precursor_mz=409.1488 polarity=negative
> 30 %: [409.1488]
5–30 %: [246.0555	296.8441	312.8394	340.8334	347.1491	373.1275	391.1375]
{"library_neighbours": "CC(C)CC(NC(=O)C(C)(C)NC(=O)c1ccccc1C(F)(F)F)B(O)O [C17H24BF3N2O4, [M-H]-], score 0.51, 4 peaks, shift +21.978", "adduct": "[M-H]-", "neutral_mass": "410.1577", "candidate_formulas": "C26H28Cl2 (-1.8 ppm), C20H26O9 (-3.9 ppm), C25H19FN4O (+4.4 ppm); 81 CHNOPSFCl formulas within 5 ppm", "formula": "C20H26O9", "fragments": "391.1375 C20H23O8-, 373.1275 C20H21O7-, 347.1491 C19H23O6-", "class": "Lipids and lipid-like molecules > Prenol lipids > Terpene lactones", "smiles": "CC1=CC(=O)C(O)C2(C)C1CC1OC(=O)C(O)C3(O)C4(C)OCC13C2C(O)C4O", "name": "Bruceine D", "main_family": "Simaroubaceae", "instrument": "Orbitrap ID-X", "collision_energy": "NCE 20"}
